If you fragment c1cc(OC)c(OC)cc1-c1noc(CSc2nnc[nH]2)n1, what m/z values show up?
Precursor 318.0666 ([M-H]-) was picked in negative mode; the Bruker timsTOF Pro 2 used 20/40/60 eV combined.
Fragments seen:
over 30% at m/z 318.0679 [C13H12N5O3S-], 99.9978 [C2H2N3S-], 98.9900.
5 to 30% at m/z 155.0027, 111.9971 [C3H2N3S-], 70.9837.
